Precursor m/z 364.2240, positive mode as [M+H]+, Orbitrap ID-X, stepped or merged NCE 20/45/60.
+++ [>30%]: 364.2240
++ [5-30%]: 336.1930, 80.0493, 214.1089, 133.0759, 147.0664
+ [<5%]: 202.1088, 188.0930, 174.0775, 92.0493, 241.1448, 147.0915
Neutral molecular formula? C20H25N7. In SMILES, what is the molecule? c1cc(CN2CCCN(c3ccc4nnc(C5CCC5)n4n3)CC2)ccn1.
